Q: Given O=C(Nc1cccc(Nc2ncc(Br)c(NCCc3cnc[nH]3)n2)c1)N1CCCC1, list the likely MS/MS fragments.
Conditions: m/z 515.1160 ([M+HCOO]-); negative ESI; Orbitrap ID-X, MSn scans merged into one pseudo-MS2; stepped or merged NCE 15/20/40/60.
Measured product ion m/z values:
m/z: 398.0356,469.1093,78.9185,303.9827,158.0357,318.1100
int: 100,43,20,14,14,4
label: C16H13BrN7O-,C20H22BrN8O-,Br-,C11H7BrN5O-,-,C16H12N7O-
